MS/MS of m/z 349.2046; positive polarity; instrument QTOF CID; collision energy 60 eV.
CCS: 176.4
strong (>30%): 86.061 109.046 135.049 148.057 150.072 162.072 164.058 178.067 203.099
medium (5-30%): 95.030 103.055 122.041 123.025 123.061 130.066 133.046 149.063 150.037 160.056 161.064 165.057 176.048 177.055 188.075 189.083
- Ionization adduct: [M+H]+
- Write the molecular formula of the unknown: C18H25FN4O2
- Propose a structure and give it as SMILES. CN1CCN(c2ccc(F)cc2C(=O)N2CCCC(C(N)=O)C2)CC1
- So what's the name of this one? 1-[5-fluoro-2-(4-methylpiperazin-1-yl)benzoyl]piperidine-3-carboxamide
